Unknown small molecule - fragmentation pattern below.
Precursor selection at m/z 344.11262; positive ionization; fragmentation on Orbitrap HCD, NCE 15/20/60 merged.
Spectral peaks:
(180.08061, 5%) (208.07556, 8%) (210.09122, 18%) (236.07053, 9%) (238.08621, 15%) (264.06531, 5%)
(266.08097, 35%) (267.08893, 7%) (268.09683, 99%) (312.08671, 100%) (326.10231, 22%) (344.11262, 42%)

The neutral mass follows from [M+H]+ as 344.11262 - 1.0073 = 343.1053 Da.
Q: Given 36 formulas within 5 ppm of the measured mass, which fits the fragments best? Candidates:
C10H18F5NO6 -0.2 ppm, 91%
C18H17NO6 -0.7 ppm, 98%
C9H19FN5O6P -1.0 ppm, 100%
C10H19ClFN5O5 -1.5 ppm, 97%
C11H17N7O4S -2.7 ppm, 75%
Parsimony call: C18H17NO6 (-0.7 ppm, RDBE 11) beats C9H19FN5O6P, which covers the fragments equally but needs more heteroatom kinds.
Taking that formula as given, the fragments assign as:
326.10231 C18H16NO5+, loss of water (H2O)
312.08671 C17H14NO5+, loss of methanol (CH4O)
268.09683 C16H14NO3+, loss of C2H4O3
267.08893 C16H13NO3+, loss of C2H5O3
266.08097 C16H12NO3+, loss of C2H6O3
238.08621 C15H12NO2+, loss of C3H6O4
236.07053 C15H10NO2+, loss of C3H8O4
210.09122 C14H12NO+, loss of C4H6O5
208.07556 C14H10NO+, loss of C4H8O5
Substructures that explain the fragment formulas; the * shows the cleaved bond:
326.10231 *C(=O)c1cc2c(cc1-c1cc(C(=O)OC)c3n1CCCC3)OCO2
312.08671 *C(=O)c1cc(-c2cc3c(cc2C(=O)O)OCO3)n2c1CCCC2
238.08621 *c1cc2c(cc1-c1cc(*)c3n1CCCC3)OCO2
236.07053 *c1cc2c(cc1-c1cc(*)c3n1CCCC3)OCO2
Best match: COC(=O)c1cc(-c2cc3c(cc2C(=O)O)OCO3)n2c1CCCC2 [C18H17NO6]
